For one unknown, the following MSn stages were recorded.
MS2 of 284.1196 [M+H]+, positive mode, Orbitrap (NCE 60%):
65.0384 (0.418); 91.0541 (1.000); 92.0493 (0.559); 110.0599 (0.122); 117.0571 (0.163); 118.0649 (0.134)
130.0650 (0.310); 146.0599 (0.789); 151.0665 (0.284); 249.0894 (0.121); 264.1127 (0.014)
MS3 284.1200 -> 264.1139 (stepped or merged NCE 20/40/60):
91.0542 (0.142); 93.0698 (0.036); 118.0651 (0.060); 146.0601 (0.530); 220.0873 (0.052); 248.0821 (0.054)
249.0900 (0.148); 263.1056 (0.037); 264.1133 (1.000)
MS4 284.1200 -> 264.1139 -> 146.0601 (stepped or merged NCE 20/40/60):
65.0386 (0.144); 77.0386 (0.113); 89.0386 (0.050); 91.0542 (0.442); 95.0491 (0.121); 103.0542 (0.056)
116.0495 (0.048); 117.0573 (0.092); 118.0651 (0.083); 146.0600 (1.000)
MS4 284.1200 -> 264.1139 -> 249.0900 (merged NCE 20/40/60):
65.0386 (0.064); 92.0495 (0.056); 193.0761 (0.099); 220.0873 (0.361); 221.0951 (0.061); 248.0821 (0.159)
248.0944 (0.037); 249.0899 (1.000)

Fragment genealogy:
C16H15FN3O+ -(FH)-> C16H14N3O+ -(CH3)-> C15H11N3O+
FORMULA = C16H14FN3O
CLASS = Organoheterocyclic compounds > Diazanaphthalenes > Benzodiazines
SMILES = Cc1ccccc1-n1c(CF)nc2ccc(N)cc2c1=O
NAME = afloqualone
